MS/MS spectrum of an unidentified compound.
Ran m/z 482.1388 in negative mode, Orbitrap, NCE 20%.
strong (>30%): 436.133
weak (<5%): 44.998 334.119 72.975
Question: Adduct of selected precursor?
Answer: [M+HCOO]-
Question: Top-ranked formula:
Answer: C23H23N3O4S
Question: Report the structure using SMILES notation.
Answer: COc1ccc2[nH]cc(CCNC(=O)c3ccc(NC(=O)C4=CSCCO4)cc3)c2c1
Question: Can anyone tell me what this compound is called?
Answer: N-(4-{[2-(5-METHOXY-1H-INDOL-3-YL)ETHYL]CARBAMOYL}PHENYL)-5,6-DIHYDRO-1,4-OXATHIINE-2-CARBOXAMIDE
